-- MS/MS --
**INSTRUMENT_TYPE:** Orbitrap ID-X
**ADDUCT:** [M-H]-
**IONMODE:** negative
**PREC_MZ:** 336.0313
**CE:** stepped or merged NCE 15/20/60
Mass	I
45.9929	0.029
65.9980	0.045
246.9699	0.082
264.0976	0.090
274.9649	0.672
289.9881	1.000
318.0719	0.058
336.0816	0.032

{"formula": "C15H13Cl2N3O2", "neutral_losses": "C2H6O (ethanol) to 289.9881", "rdbe": "10", "class": "Indolecarboxylic acids and derivatives", "name": "KH-CB19", "smiles": "CCOC(=O)c1c(C(C#N)=CN)c2ccc(Cl)c(Cl)c2n1C"}
